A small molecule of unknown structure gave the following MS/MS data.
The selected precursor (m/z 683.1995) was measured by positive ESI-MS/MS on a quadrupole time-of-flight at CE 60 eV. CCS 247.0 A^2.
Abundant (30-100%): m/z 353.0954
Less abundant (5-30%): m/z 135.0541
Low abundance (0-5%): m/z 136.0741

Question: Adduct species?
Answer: [2M+Na]+
Question: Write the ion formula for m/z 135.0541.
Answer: C5H8N2NaO+
Question: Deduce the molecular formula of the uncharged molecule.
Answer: C14H19FN2O4S
Question: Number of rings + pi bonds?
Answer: 6
Question: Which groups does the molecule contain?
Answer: amide; methoxy; sulfonamide; benzene ring; pyrrolidine; aryl fluoride
Question: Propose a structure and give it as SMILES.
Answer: C(N)(=O)C1(COC)CCCN1S(=O)(=O)c1cc(F)ccc1C
Question: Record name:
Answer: 1-(5-fluoro-2-methylbenzenesulfonyl)-2-(methoxymethyl)pyrrolidine-2-carboxamide
